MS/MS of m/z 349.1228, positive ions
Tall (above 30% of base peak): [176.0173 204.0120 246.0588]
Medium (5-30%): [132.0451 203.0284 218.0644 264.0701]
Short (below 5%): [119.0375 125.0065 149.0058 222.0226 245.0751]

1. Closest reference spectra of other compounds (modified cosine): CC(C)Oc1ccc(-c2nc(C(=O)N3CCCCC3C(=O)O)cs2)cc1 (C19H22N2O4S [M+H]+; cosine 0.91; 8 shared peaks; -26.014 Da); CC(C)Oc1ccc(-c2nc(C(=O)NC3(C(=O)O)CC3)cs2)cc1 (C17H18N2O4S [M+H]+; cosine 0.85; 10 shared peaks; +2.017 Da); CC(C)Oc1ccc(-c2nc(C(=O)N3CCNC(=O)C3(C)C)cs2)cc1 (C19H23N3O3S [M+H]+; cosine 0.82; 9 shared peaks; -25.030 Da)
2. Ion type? [M+H]+
3. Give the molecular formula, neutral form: C17H20N2O4S
4. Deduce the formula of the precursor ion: C17H21N2O4S+
5. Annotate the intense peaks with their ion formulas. 246.0588 C13H12NO2S+, 218.0644 C12H12NOS+, 204.0120 C10H6NO2S+, 203.0284 C10H7N2OS+, 176.0173 C9H6NOS+
6. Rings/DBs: 9
7. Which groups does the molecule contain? carboxylic acid, amide, benzene ring, thiazole
8. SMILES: CC(C)Oc1ccc(-c2nc(C(=O)NC(C)(C)C(=O)O)cs2)cc1
9. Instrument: Bruker timsTOF Pro 2
10. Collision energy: 40 eV
